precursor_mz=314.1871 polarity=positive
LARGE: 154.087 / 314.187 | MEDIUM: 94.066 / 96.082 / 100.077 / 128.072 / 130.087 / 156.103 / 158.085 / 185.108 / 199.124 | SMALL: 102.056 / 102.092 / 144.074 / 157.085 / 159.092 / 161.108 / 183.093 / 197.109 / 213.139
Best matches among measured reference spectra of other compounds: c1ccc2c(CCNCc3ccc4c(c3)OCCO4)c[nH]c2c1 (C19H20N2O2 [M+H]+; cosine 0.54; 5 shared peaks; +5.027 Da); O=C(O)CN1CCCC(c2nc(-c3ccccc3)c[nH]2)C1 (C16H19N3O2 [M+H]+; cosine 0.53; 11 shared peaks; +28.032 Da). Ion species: [M+H]+. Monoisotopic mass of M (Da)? 313.1790. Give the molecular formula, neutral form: C18H23N3O2. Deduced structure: COC(=O)CN1CCC(Nc2ccc(C)c3ncccc23)CC1. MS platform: Bruker timsTOF Pro 2. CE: 20/40/60 eV combined. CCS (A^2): 175.2.
